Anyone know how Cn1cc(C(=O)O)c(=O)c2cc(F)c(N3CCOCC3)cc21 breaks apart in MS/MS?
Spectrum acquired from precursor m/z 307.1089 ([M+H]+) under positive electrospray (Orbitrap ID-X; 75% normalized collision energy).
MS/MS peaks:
5-30%: 307.1097, 233.1086, 148.0553, 245.1084, 147.0474, 185.0709, 169.0758, 189.0821, 157.0756, 146.0400, 161.0635, 162.0713, 172.0755, 206.0978, 234.0434, 187.0665 | >30%: 192.0818, 175.0663
